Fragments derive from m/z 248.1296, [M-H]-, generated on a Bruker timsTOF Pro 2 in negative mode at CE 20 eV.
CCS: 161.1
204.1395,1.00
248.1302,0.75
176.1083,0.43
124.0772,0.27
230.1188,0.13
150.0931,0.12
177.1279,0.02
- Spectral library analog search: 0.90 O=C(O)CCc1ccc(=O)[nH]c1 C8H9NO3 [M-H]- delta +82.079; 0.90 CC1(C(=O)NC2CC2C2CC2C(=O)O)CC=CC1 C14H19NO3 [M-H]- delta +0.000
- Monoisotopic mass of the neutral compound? 249.1365
- Candidate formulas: C7H19N7OS (-1.2 ppm), C14H19NO3 (+1.5 ppm), C12H21F2NS (+2.4 ppm); 8 CHNOPSFCl formulas within 10 ppm
- What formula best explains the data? C14H19NO3
- Structure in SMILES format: O=C(O)C1CC1C1CC1NC(=O)C12CCCC1C2
